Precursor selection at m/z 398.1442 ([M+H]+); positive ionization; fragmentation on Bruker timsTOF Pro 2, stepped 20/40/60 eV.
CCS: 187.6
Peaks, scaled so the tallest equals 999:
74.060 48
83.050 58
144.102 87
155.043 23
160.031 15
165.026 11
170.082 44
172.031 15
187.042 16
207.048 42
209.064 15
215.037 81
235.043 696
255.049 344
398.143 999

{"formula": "C17H18F3N5O3", "groups": "urea; pyridine; morpholine; pyrazole; trifluoromethyl", "smiles": "O=C(Nc1ccn(-c2ncccc2C(F)(F)F)n1)N1CCOC2(CCOC2)C1"}
